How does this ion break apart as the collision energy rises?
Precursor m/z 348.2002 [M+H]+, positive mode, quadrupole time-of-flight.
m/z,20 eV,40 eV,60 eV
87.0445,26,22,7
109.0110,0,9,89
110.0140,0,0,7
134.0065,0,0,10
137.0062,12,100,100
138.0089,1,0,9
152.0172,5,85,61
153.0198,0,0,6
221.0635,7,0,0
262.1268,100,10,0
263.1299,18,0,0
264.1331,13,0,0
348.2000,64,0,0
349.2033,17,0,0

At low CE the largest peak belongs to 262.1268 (C15H20NOS+); by high CE, 137.0062 (C7H5OS+) is largest.
1. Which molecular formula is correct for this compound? C20H29NO2S
2. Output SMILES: O=C(NC1CCCCCCC1)c1ccccc1SCC1CCCO1
